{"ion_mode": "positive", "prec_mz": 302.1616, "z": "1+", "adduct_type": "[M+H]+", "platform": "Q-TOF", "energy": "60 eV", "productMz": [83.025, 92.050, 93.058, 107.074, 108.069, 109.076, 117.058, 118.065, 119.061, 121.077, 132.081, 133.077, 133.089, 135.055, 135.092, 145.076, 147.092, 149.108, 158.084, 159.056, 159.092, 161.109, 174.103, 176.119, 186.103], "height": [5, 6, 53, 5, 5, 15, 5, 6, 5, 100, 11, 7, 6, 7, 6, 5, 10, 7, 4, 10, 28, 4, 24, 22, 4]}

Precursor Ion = C15H20N5O2+
Fragments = 159.092 C10H11N2+, 121.077 C7H9N2+, 93.058 C6H7N+
Formula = C15H19N5O2
Groups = amide; aniline nitrogen; pyridine; pyrrolidine
Smiles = CC(=O)NC1(c2nc(C)no2)CCN(c2ccnc(C)c2)C1
Name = N-[3-(3-methyl-1,2,4-oxadiazol-5-yl)-1-(2-methylpyridin-4-yl)pyrrolidin-3-yl]acetamide
